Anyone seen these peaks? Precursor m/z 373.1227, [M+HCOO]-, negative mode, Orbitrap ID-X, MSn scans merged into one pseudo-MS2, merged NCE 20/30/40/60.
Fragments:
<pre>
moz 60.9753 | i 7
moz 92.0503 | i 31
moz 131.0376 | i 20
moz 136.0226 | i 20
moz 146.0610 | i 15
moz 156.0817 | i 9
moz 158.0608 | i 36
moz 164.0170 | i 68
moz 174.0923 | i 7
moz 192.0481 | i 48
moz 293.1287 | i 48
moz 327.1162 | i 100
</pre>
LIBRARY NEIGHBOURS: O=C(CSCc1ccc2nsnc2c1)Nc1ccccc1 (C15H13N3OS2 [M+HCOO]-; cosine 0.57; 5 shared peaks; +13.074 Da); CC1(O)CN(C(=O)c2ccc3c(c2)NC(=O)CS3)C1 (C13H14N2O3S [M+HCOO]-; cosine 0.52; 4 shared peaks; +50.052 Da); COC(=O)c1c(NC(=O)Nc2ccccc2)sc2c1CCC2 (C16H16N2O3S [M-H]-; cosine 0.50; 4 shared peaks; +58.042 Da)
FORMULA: C18H20N2O2S
FRAGMENTS: 327.1162 C18H19N2O2S-; 192.0481 C10H10NOS-; 164.0170 C8H6NOS-
NEUTRAL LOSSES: CH2O2 (formic acid from the adduct) to 327.1162
SMILES: Cc1ccc(NC(=O)CSCC(=O)Nc2ccccc2)c(C)c1
